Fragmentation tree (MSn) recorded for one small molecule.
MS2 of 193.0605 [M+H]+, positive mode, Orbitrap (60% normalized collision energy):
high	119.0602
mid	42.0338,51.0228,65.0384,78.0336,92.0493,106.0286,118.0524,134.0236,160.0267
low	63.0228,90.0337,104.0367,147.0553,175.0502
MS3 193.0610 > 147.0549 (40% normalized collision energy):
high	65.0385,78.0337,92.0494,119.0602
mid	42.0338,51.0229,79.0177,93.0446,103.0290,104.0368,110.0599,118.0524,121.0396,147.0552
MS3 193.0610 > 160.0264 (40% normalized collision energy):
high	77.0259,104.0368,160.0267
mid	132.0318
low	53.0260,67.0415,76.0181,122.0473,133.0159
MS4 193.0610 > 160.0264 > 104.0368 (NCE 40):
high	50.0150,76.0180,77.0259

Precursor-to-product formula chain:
C9H9N2O3+ -(CH2O2)-> C8H7N2O+
C9H9N2O3+ -(CH5O)-> C8H4N2O2+ -(C2O2)-> C6H4N2+
Question: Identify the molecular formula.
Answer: C9H8N2O3
Question: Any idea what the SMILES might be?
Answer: Cn1cc(-c2ccoc2C(=O)O)cn1
